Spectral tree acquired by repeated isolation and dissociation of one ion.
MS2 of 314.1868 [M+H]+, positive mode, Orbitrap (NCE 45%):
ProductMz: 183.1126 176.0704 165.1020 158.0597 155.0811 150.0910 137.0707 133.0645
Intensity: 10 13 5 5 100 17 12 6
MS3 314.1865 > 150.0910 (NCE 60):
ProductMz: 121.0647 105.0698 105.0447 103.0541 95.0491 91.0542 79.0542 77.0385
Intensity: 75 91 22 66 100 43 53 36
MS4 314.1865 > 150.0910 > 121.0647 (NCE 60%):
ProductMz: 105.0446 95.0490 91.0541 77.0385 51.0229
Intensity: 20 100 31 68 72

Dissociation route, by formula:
C18H24N3O2+ -(C9H12N2O)-> C9H12NO+ -(CH3N)-> C8H9O+
formula	C18H23N3O2
smiles	CCn1nc(C(C)C)cc1C(=O)N1CCc2ccc(O)cc2C1
